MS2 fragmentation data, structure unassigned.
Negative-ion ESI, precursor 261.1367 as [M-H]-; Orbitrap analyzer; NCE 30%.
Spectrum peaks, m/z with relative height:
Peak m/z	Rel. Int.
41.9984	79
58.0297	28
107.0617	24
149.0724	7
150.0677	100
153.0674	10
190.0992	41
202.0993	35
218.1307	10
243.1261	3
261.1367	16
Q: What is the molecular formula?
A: C13H18N4O2
Q: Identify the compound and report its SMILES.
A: Cc1ncc(C(=O)NC2(CC(N)=O)CCC2)c(C)n1
